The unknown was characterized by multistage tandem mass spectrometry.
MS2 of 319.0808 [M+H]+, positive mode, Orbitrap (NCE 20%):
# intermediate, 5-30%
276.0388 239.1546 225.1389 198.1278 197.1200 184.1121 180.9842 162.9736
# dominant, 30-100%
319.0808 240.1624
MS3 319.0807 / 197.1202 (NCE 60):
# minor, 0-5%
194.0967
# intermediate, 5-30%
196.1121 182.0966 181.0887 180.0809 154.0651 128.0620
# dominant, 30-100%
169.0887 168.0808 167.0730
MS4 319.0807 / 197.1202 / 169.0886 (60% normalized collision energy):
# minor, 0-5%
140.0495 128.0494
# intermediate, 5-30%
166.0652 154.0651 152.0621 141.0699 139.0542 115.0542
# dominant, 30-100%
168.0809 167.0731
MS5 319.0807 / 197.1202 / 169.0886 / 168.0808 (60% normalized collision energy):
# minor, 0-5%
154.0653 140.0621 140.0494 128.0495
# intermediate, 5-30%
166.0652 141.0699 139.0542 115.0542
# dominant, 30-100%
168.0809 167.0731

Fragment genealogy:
C16H20BrN2+, minus C2H5BrN gives C14H15N+, minus C2H4 gives C12H11N+, minus H gives C12H10N+
1. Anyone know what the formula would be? C16H19BrN2
2. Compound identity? Antidepressant agent 1
3. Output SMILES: CCN1CCn2c3c(c4cc(Br)ccc42)CCCC31
